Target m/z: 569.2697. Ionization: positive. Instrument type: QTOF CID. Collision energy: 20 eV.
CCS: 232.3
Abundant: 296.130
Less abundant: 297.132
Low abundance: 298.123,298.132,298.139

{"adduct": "[2M+Na]+", "formula": "C13H23NO3S", "fragments": "296.130 C13H23NNaO3S+", "rdbe": "3"}
